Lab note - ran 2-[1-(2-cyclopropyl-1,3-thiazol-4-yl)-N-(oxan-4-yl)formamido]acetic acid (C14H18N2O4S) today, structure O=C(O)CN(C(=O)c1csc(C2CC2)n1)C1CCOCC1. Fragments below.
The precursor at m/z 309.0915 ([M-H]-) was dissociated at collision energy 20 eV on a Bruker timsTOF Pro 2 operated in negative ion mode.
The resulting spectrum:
> 30 %: 265.101 [C13H17N2O2S-], 309.091 [C14H17N2O4S-], 198.059. 5–30 %: 235.090 [C12H15N2OS-], 178.070, 181.044 [C8H9N2OS-], 291.081 [C14H15N2O3S-], 168.049. ≤ 5 %: 124.022 [C6H6NS-], 180.037 [C8H8N2OS-], 231.114, 201.103.
CCS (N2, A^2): 199.9
